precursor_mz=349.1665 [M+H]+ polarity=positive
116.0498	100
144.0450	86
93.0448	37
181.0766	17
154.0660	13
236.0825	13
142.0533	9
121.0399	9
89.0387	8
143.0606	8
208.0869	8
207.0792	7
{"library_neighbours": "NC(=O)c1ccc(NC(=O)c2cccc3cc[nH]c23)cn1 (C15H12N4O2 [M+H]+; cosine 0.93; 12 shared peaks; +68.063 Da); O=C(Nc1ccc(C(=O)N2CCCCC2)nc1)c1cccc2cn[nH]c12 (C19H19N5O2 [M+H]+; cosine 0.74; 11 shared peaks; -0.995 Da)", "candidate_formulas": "C12H22ClFN8O (+0.9 ppm), C20H20N4O2 (+1.7 ppm), C12H21F5N4O2 (+2.2 ppm), C17H30ClO3P (-8.3 ppm); 64 CHNOPSFCl formulas within 10 ppm", "formula": "C20H20N4O2", "fragments": "144.0450 C9H6NO+, 116.0498 C8H6N+, 93.0448 C5H5N2+", "smiles": "O=C(Nc1ccc(C(=O)N2CCCCC2)nc1)c1cccc2cc[nH]c12", "name": "N-[6-(piperidine-1-carbonyl)pyridin-3-yl]-1H-indole-7-carboxamide", "instrument": "Bruker timsTOF Pro 2", "collision_energy": "60 eV", "ccs": "191.7"}
